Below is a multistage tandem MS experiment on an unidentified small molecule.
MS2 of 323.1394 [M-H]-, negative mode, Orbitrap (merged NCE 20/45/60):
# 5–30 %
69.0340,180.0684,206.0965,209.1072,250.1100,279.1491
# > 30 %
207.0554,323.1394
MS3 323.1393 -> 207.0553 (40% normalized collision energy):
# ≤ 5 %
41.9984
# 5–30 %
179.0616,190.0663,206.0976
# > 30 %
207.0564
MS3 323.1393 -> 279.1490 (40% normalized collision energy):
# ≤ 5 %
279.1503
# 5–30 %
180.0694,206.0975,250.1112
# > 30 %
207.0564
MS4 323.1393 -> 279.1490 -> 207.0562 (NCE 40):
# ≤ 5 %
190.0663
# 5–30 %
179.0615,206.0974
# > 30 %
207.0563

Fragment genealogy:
C19H19N2O3- -(C6H12O2)-> C13H7N2O-
C19H19N2O3- -(CO2)-> C18H19N2O- -(C5H12)-> C13H7N2O-
Molecular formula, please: C19H20N2O3. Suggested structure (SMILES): CCn1c2ccccc2c2cc(NC(=O)CCCC(=O)O)ccc21.
